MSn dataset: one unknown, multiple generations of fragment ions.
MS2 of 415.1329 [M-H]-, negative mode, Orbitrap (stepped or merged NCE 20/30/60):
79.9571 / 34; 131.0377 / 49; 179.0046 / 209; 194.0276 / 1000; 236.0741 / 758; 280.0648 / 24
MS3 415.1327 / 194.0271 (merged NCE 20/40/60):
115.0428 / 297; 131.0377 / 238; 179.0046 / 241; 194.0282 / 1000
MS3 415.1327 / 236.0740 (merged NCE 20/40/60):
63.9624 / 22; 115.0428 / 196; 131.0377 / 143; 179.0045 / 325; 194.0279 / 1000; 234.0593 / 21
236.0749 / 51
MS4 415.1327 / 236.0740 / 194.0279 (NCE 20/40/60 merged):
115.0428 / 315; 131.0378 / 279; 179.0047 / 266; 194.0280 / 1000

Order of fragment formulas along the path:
C21H23N2O5S-, minus C12H15NO3 gives C9H8NO2S-
C21H23N2O5S-, minus C9H9NO3 gives C12H14NO2S-, minus C3H6 gives C9H8NO2S-
formula: C21H24N2O5S
smiles: CCCn1cc(S(=O)(=O)CC(=O)Nc2ccc(OC)cc2OC)c2ccccc21
